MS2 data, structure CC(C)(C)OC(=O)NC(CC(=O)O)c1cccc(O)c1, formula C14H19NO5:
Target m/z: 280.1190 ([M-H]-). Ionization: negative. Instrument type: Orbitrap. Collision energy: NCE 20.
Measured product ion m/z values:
mz,intensity,formula
206.0449,999,C10H8NO4-
162.0552,610,C9H8NO2-
160.0396,21,C9H6NO2-
119.0497,51,C8H7O-
41.9980,186,CNO-
